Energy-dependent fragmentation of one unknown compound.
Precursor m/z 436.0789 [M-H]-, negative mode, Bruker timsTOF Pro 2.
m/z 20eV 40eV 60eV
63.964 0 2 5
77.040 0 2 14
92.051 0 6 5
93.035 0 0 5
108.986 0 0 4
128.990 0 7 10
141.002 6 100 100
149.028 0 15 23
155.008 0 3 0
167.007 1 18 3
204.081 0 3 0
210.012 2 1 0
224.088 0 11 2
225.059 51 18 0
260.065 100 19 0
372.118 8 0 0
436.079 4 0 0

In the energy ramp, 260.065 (C15H12ClFN-) starts as the base peak and 141.002 (C6H5O2S-) ends as it.
{"fragments": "260.065 C15H12ClFN-; 225.059 C11H13O3S-; 167.007 C9H5ClF-; 149.028 C5H9O3S-; 141.002 C6H5O2S-; 128.990 C6H3ClF-; 77.040 C6H5-", "formula": "C21H21ClFNO4S", "smiles": "O=S(=O)(c1ccccc1)C1(C(=O)NC2CC2c2ccc(Cl)c(F)c2)CCOCC1", "name": "4-(benzenesulfonyl)-N-[(1R,2S)-2-(4-chloro-3-fluorophenyl)cyclopropyl]oxane-4-carboxamide"}
